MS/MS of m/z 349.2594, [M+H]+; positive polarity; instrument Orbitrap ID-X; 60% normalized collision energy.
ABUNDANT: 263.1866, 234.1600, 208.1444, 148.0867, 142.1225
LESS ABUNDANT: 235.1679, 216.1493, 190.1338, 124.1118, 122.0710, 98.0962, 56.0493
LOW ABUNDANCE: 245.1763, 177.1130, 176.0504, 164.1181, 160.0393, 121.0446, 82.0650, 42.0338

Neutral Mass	348.2525
Precursor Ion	C19H33N4O2+
Fragments	234.1600 C13H20N3O+; 208.1444 C11H18N3O+; 142.1225 C8H16NO+
Formula	C19H32N4O2
Rdbe	6
Groups	alcohol; tertiary amine; aniline nitrogen; piperidine; pyrimidine
Smiles	C1CC(C)(O)CCN1C(C)c1nc(C)cc(N2CCC(C)(O)CC2)n1
